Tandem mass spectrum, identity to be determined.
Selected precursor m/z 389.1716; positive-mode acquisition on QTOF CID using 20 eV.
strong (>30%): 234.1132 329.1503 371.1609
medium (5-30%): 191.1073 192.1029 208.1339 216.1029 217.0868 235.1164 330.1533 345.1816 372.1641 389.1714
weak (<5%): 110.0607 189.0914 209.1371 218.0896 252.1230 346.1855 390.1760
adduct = [M+H]+
formula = C20H24N2O6
smiles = COc1cc2c(cc1OC)C(CC(=O)O)N(C(=O)Cc1c(C)noc1C)CC2
name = 2-{2-[2-(3,5-dimethyl-1,2-oxazol-4-yl)acetyl]-6,7-dimethoxy-1,2,3,4-tetrahydroisoquinolin-1-yl}acetic acid
